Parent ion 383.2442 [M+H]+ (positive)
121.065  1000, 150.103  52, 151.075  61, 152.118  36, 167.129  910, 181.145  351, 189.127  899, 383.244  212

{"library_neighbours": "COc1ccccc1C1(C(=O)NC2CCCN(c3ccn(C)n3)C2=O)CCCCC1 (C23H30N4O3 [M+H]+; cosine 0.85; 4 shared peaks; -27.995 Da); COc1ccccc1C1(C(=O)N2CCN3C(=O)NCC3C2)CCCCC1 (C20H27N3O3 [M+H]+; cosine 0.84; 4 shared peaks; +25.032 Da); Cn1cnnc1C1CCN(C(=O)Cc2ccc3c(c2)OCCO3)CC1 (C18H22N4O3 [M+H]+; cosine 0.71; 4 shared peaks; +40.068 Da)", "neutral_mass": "382.2369", "candidate_formulas": "C22H30N4O2 (+0.1 ppm), C12H28F2N10O2 (+1.2 ppm), C15H30N10S (-1.7 ppm), C19H34ClF3N2 (+1.7 ppm), C16H36Cl2N6 (-2.4 ppm); 21 CHNOPSFCl formulas within 5 ppm", "formula": "C22H30N4O2", "smiles": "COc1ccccc1C1(C(=O)NCc2nnc3n2CCCCC3)CCCCC1", "instrument": "Orbitrap ID-X", "collision_energy": "NCE 30"}
